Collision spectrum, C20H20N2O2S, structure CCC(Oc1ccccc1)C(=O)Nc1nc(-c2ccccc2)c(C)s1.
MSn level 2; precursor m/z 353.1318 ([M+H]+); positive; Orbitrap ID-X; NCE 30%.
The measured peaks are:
135.080 5
190.056 5
191.064 15
217.043 100
231.095 59
245.074 7
259.090 4
260.098 3
353.131 12
